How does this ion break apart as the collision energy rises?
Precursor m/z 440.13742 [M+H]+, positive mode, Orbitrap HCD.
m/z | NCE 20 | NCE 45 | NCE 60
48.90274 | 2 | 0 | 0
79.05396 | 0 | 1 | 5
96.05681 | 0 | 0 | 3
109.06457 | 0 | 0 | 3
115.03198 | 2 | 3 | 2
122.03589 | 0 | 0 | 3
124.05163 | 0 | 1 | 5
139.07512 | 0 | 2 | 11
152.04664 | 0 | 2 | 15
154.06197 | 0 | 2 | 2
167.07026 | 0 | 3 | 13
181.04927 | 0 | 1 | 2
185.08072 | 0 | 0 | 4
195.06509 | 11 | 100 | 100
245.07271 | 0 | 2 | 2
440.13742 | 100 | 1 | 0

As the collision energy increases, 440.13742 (C21H22N5O4S+) gives way to 195.06509 (C10H11O4+) as the dominant ion.
What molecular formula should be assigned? C21H21N5O4S. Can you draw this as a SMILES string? CCc1nnc2sc(-c3ccc(NC(=O)c4cc(OC)c(OC)c(OC)c4)cc3)nn12.
